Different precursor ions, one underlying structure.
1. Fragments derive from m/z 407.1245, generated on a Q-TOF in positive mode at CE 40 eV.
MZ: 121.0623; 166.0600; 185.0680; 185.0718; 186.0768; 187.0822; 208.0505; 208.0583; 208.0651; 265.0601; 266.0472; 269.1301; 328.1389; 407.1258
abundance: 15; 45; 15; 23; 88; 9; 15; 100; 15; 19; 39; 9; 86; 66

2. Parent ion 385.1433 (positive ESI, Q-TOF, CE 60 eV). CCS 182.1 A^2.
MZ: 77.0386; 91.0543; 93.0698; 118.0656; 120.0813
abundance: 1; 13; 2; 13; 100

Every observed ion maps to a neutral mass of 384.1353 from 407.1245 as [M+Na]+; 384.1360 from 385.1433 as [M+H]+.
Which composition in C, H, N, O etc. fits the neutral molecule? C17H24N2O6S
Formula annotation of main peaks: from the [M+Na]+ precursor, 328.1389 C16H21N2NaO4+; 208.0583 C8H11NNaO4+; 186.0768 C8H12NO4+; 166.0600 C7H11NaO3+; 121.0623 C6H10NaO+
Predicted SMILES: Cc1ccccc1N(CC(=O)NC1(CC(=O)O)CCOCC1)S(C)(=O)=O
